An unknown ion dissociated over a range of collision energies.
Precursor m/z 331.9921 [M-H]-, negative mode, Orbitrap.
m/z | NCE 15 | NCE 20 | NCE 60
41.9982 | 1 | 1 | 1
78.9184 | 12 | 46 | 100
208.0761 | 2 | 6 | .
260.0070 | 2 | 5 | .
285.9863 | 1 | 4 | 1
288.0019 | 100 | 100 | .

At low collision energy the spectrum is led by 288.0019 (C14H11BrNO-); at high energy, 78.9184 (Br-) takes over.
Fragments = 288.0019 C14H11BrNO-; 78.9184 Br-
Formula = C15H12BrNO3
Smiles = c1(CC(=O)O)cccc(C(=O)c2ccc(Br)cc2)c1N
Name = Bromfenac
